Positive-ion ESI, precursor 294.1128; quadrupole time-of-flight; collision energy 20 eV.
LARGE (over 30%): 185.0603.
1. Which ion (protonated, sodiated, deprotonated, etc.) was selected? [M+H]+
2. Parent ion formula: C18H16NO3+
3. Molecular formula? C18H15NO3
4. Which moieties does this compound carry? ester, methoxy, benzene ring, pyridine
5. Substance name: (pyridin-2-yl)methyl 3-methoxynaphthalene-2-carboxylate
6. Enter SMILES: COc1cc2ccccc2cc1C(=O)OCc1ccccn1
